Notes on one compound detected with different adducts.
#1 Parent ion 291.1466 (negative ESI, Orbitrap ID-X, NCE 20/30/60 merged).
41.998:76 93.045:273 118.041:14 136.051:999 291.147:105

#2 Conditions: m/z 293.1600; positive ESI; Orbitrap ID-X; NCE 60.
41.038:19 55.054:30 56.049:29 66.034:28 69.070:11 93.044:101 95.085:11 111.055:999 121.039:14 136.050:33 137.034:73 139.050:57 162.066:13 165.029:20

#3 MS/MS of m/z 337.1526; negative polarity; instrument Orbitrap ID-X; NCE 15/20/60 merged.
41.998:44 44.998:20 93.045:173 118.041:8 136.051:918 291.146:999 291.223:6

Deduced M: 292.1539 from 291.1466 as [M-H]-; 292.1527 from 293.1600 as [M+H]+; 292.1544 from 337.1526 as [M+HCOO]-.
Q: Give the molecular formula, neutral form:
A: C14H20N4O3
Q: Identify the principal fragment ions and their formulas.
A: from the [M+HCOO]- precursor, 291.146 C14H19N4O3-, 136.051 C6H6N3O-, 93.045 C5H5N2-, 41.998 CNO-
Q: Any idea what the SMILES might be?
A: CC1(C)CC(NC(=O)Nc2ccc(C(N)=O)nc2)CCO1
